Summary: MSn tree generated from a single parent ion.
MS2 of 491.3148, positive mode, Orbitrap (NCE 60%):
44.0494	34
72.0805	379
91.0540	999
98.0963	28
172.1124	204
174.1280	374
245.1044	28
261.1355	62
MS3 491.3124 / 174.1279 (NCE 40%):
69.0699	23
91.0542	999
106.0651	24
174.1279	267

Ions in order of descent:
C28H39N6O2+, minus C16H23N5O2 gives C12H16N+
1. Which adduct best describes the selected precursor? [M+H]+
2. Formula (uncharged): C28H38N6O2
3. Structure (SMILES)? C1CCN(c2nc(NC3CCN(Cc4ccccc4)CC3)c3cc(OC)c(OC)cc3n2)CCN1C
